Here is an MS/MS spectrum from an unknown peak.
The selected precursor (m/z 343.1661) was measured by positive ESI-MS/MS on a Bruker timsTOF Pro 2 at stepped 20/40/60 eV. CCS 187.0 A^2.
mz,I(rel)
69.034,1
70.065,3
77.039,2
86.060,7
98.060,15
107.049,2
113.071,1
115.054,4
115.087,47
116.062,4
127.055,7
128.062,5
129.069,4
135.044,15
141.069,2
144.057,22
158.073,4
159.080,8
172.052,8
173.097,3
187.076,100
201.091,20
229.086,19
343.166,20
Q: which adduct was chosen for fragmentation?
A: [M+H]+
Q: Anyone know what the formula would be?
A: C19H22N2O4
Q: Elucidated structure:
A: c1cc(-c2ccc(CCC(=O)N3CCC(C(N)=O)C3)o2)ccc1OC
